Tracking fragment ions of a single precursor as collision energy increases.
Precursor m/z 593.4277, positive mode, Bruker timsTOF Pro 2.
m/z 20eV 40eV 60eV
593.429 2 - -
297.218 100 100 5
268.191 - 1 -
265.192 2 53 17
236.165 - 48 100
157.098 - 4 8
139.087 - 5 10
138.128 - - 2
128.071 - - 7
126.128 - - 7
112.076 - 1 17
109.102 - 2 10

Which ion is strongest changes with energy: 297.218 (C16H29N2O3+) at the low end, 236.165 (C14H22NO2+) at the high end.
1. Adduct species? [2M+H]+
2. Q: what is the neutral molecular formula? C16H28N2O3
3. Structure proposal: COCCC1(CNC(=O)C2(C)CCC(=O)NC2)CCCC1
4. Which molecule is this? N-{[1-(2-methoxyethyl)cyclopentyl]methyl}-3-methyl-6-oxopiperidine-3-carboxamide
